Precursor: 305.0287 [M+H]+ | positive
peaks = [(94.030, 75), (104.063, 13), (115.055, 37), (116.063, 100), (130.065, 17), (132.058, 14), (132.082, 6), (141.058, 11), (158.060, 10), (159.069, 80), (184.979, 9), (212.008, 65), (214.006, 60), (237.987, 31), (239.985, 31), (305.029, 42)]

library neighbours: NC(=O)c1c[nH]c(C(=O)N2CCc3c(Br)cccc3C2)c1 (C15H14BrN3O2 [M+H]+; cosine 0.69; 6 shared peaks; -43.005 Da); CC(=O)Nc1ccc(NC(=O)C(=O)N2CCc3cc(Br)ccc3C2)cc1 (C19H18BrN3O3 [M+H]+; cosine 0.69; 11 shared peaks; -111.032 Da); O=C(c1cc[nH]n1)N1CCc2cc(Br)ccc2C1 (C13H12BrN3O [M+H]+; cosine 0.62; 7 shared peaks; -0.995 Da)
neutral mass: 304.0211
formula: C14H13BrN2O
fragments: 159.069 C10H9NO+; 116.063 C9H8+; 94.030 C5H4NO+
smiles: O=C(c1ccc[nH]1)N1CCc2c(Br)cccc2C1
instrument: Bruker timsTOF Pro 2
collision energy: 20/40/60 eV combined
ccs: 159.9
